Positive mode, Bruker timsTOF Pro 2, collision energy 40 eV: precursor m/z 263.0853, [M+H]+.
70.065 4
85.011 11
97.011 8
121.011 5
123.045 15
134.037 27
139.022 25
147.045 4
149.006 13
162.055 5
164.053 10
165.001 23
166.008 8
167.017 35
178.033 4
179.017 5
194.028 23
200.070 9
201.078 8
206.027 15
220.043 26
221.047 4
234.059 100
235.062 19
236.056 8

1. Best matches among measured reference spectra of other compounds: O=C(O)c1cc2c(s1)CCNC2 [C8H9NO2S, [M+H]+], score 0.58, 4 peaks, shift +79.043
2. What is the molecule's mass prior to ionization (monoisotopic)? 262.0776
3. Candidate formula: C13H14N2O2S
4. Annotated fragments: 234.059 C12H12NO2S+; 220.043 C11H10NO2S+; 194.028 C9H8NO2S+
5. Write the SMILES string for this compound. C1(c2nc(-c3ccc(O)cc3O)cs2)CCNC1
